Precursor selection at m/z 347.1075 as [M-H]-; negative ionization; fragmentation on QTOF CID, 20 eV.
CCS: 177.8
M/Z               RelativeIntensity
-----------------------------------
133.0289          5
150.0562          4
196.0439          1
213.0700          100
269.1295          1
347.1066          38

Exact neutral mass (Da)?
348.1144
Which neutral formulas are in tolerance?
C9H22ClFN6O3S (+0.3 ppm), C17H20N2O4S (+1.1 ppm), C9H16F4N6O4 (-6.1 ppm); 92 CHNOPSFCl formulas within 10 ppm
Which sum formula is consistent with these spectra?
C17H20N2O4S
Structure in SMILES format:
CC(NC(=O)Cc1ccccc1O)c1ccccc1NS(C)(=O)=O
